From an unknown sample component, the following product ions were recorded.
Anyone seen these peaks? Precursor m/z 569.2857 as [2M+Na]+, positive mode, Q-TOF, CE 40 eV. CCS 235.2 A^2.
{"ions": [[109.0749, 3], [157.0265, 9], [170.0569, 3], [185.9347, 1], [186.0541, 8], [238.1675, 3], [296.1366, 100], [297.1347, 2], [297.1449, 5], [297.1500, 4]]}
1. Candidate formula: C15H19N3O2
2. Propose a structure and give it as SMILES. CCn1cc(CN(C)Cc2ccccc2C(=O)O)cn1
